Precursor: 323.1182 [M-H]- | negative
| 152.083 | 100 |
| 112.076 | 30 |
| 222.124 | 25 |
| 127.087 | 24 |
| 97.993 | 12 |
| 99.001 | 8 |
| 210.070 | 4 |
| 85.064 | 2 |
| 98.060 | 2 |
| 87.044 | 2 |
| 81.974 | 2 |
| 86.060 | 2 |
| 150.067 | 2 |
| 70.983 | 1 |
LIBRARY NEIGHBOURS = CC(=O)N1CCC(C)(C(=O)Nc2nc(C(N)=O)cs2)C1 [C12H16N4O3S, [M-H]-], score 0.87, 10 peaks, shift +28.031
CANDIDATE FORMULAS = C14H20N4O3S (-0.4 ppm), C14H26ClO4P (-0.8 ppm), C14H17F5N2O (-1.9 ppm), C16H18F2N2O3 (-9.5 ppm), C16H24Cl2F2 (+9.8 ppm); 50 CHNOPSFCl formulas within 10 ppm
FORMULA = C14H20N4O3S
FRAGMENTS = 127.087 C6H11N2O-; 112.076 C6H10NO-; 99.001 C3H3N2S-
GROUPS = amide, piperidine, thiazole
SMILES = CCCC(=O)N1CCCC(C(=O)Nc2nc(C(N)=O)cs2)C1
INSTRUMENT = Bruker timsTOF Pro 2
COLLISION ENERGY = 60 eV
CCS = 191.2
